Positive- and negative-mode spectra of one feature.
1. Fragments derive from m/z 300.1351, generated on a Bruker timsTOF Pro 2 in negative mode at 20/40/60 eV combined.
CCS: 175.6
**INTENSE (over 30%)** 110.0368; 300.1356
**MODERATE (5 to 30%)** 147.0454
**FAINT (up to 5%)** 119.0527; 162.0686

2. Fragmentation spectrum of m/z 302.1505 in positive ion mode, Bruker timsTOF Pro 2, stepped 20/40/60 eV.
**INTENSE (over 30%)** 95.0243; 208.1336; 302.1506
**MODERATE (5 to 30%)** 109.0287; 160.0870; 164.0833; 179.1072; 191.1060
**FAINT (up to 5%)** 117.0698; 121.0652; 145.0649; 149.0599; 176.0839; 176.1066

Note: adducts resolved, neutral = 301.1424 from 300.1351 as [M-H]-; 301.1432 from 302.1505 as [M+H]+.
Question: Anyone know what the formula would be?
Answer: C16H19N3O3
Question: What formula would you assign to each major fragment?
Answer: from the [M-H]- precursor, 162.0686 C8H8N3O-, 147.0454 C9H7O2-, 110.0368 C4H4N3O-
Question: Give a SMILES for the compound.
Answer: COc1cc2c(cc1OC)CCN(C(=O)c1cc[nH]n1)CC2
